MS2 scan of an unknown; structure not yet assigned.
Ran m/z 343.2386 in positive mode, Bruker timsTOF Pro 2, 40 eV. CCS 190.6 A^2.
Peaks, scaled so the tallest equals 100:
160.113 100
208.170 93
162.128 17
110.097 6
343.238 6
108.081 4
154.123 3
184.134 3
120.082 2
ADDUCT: [M+H]+
NEUTRAL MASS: 342.2307
FRAGMENTS: 208.170 C13H22NO+; 162.128 C11H16N+; 160.113 C11H14N+; 110.097 C7H12N+; 108.081 C7H10N+
FORMULA: C21H30N2O2
SMILES: Cc1ccc(N2CCCC(N3CCC4(CCOCC4)CC3)C2=O)cc1
